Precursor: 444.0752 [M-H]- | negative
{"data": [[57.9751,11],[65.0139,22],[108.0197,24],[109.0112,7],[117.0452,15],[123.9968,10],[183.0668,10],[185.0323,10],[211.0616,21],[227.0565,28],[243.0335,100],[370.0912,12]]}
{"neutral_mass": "445.0820", "formula": "C20H14F3N5O2S", "smiles": "O=C(CSc1nc2[nH]ncc2c(=O)n1-c1ccccc1)Nc1cccc(C(F)(F)F)c1", "instrument": "Orbitrap ID-X", "collision_energy": "NCE 60"}
